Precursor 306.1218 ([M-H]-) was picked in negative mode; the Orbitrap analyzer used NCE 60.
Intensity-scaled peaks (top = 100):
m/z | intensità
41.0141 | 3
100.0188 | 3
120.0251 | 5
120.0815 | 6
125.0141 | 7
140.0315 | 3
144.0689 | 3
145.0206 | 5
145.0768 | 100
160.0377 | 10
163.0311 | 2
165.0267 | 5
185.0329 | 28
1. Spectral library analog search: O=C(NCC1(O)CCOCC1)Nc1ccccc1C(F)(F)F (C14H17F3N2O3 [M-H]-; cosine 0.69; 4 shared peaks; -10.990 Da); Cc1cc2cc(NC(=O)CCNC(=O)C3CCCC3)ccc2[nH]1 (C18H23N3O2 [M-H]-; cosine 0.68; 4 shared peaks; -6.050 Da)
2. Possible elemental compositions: C14H13N9 (-1.0 ppm), C16H16F3N3 (-1.8 ppm), C12H22ClN3O4 (-2.6 ppm), C11H22FN5S2 (-3.2 ppm); 12 CHNOPSFCl formulas within 5 ppm
3. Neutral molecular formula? C16H16F3N3
4. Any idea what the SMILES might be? Cc1cc(C)cc(NC(N)=Nc2ccccc2C(F)(F)F)c1
5. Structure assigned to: 1A-116
